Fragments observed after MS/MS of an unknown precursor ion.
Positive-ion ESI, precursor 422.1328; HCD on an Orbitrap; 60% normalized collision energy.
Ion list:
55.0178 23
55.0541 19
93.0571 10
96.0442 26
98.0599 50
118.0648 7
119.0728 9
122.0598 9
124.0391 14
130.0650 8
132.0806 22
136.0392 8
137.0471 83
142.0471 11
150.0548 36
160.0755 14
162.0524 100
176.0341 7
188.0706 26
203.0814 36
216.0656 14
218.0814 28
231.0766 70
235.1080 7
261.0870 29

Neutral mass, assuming [M+H]+: 422.1328 - 1.0073 = 421.1255 Da.
formula_candidates=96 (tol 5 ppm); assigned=C20H18F3N3O4; error=+1.4 ppm; rdbe=12
Fragment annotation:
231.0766 C12H11N2O3+, loss of C8H8F3NO
162.0524 C7H7F3N+, loss of C13H12N2O4
150.0548 C8H8NO2+, loss of C12H11F3N2O2
137.0471 C7H7NO2+, loss of C13H12F3N2O2
98.0599 C5H8NO+, loss of C15H11F3N2O3
Fragment-to-structure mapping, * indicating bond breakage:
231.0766 *NCC1CC(=O)N(c2ccc3c(c2)OCO3)C1
162.0524 *Nc1cccc(C(F)(F)F)c1
150.0548 *CN(*)c1ccc2c(c1)OCO2
137.0471 *N(*)c1ccc2c(c1)OCO2
Taken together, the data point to O1COc2ccc(N3CC(CNC(=O)Nc4cccc(C(F)(F)F)c4)CC3=O)cc21 (C20H18F3N3O4).
